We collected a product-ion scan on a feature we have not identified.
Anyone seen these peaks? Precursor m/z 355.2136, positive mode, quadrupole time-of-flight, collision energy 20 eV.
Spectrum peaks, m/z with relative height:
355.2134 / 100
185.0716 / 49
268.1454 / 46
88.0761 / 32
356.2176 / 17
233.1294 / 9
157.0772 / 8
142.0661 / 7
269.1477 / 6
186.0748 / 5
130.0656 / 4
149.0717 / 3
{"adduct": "[M+H]+", "formula": "C20H26N4O2", "smiles": "C1COCCN1C(CNc1oc(CC(C)C)nc1C#N)c1ccccc1"}
